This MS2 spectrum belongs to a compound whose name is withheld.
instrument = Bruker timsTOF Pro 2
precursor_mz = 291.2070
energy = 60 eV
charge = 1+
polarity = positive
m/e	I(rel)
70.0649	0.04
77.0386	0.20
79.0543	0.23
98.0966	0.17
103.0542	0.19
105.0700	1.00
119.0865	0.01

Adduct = [M+H]+
Formula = C17H26N2O2
Smiles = CC1(C(=O)N(CCO)CCc2ccccc2)CCCNC1
